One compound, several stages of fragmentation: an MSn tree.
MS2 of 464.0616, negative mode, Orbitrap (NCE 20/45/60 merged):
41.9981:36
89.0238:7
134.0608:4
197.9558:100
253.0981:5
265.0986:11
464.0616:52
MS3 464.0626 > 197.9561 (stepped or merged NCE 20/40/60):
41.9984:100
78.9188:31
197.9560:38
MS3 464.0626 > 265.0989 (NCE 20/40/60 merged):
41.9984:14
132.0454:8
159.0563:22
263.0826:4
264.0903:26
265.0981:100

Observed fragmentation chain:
C23H19BrN3O3- -(C16H14N2O2)-> C7H5BrNO-
C23H19BrN3O3- -(C7H6BrNO)-> C16H13N2O2-
1. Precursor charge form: [M-H]-
2. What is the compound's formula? C23H20BrN3O3
3. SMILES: c1cc(C(=O)NCc2ccc(NC(=O)c3cc4c([nH]c3=O)CCC4)cc2)ccc1Br
